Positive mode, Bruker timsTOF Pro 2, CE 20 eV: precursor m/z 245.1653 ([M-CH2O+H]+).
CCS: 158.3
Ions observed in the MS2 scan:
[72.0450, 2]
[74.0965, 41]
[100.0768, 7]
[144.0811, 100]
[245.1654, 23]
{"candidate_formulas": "C16H22N2O2 (+1.7 ppm), C11H23ClN6 (+4.8 ppm), C15H27ClO2 (-5.0 ppm), C11H22F4N2O (+6.4 ppm), C9H19FN8O (+7.3 ppm); 8 CHNOPSFCl formulas within 10 ppm", "formula": "C16H22N2O2", "groups": "lactam; phenol; secondary amine; benzene ring", "smiles": "C1Cc2c(O)cccc2C(NC2CCCN(C)C2=O)C1"}
